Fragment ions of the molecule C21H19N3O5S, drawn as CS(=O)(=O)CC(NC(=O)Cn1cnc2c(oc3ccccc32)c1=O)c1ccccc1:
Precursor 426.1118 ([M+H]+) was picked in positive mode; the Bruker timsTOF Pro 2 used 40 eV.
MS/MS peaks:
(91.055,5) / (104.063,23) / (119.050,2) / (120.058,2) / (121.065,3) / (169.040,13) / (183.048,6) / (187.051,8) / (199.051,100) / (227.045,29).
